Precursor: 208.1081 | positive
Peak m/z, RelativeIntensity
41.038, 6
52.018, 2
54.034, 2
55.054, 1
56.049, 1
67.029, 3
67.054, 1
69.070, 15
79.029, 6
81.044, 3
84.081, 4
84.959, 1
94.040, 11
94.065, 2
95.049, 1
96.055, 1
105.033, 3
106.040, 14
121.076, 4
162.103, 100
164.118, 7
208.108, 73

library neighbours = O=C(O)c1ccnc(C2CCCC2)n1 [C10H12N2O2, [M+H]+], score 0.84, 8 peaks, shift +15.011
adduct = [M+H]+
neutral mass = 207.1008
formula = C10H13N3O2
precursor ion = C10H14N3O2+
fragments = 164.118 C9H14N3+, 162.103 C9H12N3+, 106.040 C5H4N3+, 94.040 C4H4N3+, 84.081 C5H10N+, 79.029 C4H3N2+, 69.070 C5H9+, 41.038 C3H5+
diagnostic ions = 84.081 = tetrahydropyridinium (piperidine type)
smiles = O=C(O)c1ccnc(N2CCCCC2)n1
instrument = Orbitrap ID-X
collision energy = stepped or merged NCE 20/30/60
